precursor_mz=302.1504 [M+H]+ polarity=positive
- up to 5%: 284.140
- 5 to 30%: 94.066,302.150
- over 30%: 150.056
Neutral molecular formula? C16H19N3O3. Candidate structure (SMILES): Cc1cc(C)c(C(=O)NCc2noc3c2CCCC3)c(=O)[nH]1. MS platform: Bruker timsTOF Pro 2. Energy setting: stepped 20/40/60 eV. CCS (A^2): 171.1.
